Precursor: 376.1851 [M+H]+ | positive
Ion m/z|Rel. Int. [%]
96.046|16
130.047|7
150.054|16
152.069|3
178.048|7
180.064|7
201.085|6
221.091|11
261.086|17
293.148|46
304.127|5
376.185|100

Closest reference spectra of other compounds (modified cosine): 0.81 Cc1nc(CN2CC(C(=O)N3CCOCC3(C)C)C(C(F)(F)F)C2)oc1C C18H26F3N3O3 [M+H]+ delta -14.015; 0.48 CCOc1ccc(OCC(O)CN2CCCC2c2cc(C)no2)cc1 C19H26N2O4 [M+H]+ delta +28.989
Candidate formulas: C17H24F3N3O3 (+2.3 ppm), C15H26F5N3S (+2.8 ppm), C19H31ClFNOS (-5.5 ppm); 69 CHNOPSFCl formulas within 10 ppm
Predicted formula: C17H24F3N3O3
Sum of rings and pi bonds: 6
In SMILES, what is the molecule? Cc1cnc(CN2CC(C(=O)N3CCOCC3(C)C)C(C(F)(F)F)C2)o1
MS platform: Bruker timsTOF Pro 2
Energy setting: 20/40/60 eV combined
CCS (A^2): 183.5
